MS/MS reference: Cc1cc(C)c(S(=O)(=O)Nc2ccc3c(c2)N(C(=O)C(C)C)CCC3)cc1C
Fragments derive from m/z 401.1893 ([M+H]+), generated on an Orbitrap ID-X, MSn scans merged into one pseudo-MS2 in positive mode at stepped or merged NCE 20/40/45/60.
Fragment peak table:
(77.038 | 10) C6H5+
(92.049 | 9) C6H6N+
(103.054 | 17) C8H7+
(120.081 | 53) C8H10N+
(121.088 | 20) C8H11N+
(130.065 | 17) C9H8N+
(132.068 | 15)
(147.092 | 100) C9H11N2+
(148.099 | 69) C9H12N2+
(217.134 | 38) C13H17N2O+
(331.147 | 13) C18H23N2O2S+
(401.189 | 84) C22H29N2O3S+
